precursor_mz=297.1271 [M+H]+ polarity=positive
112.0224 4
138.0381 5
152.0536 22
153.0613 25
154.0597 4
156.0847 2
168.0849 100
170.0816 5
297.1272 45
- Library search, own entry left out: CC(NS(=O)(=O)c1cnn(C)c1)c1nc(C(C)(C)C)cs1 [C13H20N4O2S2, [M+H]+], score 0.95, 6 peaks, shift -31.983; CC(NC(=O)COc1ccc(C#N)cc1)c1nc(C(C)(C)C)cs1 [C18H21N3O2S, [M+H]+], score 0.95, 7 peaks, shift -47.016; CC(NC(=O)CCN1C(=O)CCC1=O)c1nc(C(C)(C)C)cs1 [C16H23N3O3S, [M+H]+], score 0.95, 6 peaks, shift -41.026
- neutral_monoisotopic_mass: 296.1195
- Formula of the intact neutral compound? C14H20N2O3S
- Determine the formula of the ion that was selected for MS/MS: C14H21N2O3S+
- Assign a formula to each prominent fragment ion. 168.0849 C9H14NS+, 153.0613 C8H11NS+, 152.0536 C8H10NS+, 138.0381 C7H8NS+, 112.0224 C5H6NS+
- Which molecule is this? 2-{[2-(4-tert-butyl-1,3-thiazol-2-yl)ethyl]carbamoyl}cyclopropane-1-carboxylic acid
- Any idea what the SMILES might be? CC(C)(C)c1csc(CCNC(=O)C2CC2C(=O)O)n1
- Which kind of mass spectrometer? Bruker timsTOF Pro 2
- CE: stepped 20/40/60 eV
- Collision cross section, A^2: 172.0
